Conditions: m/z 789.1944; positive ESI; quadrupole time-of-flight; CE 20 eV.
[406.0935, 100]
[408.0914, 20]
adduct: [2M+Na]+
formula: C20H18ClN3O3
